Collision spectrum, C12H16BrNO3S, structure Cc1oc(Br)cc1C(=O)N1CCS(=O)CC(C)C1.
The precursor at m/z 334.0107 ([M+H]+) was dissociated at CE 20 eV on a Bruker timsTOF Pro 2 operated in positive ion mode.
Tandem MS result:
mz,intensity
130.0687,25
186.9394,100
258.0119,7
316.0004,20
334.0103,41
Ion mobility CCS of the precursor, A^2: 162.1
